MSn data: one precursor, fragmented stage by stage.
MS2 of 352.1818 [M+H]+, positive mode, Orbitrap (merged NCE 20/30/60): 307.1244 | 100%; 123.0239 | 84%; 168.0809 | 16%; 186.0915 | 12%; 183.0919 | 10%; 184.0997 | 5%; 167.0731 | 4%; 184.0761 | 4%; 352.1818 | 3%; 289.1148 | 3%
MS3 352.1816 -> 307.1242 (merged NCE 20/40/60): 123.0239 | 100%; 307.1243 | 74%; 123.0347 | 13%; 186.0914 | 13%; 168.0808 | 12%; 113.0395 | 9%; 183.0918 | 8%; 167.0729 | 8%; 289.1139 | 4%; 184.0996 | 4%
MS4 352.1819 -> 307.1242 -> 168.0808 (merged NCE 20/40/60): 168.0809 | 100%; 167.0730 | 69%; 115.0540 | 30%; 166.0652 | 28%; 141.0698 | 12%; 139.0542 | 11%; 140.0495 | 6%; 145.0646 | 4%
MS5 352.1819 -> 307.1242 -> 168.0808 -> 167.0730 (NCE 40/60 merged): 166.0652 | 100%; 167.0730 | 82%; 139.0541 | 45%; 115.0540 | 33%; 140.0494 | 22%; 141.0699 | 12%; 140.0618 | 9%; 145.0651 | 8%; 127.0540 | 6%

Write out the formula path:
C21H23FN3O+ -(C2H7N)-> C19H16FN2O+ -(C7H6FNO)-> C12H10N+ -(H)-> C12H9N+
1. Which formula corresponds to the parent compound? C21H22FN3O
2. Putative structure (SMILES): CN(C)C1CCc2[nH]c3ccc(NC(=O)c4ccc(F)cc4)cc3c2C1
